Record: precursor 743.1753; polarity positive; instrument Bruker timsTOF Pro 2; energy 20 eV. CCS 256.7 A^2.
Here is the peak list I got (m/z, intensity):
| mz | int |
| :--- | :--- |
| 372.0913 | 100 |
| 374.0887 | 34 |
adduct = [2M+H]+
neutral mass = 371.0837
formula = C19H15ClFN3O2
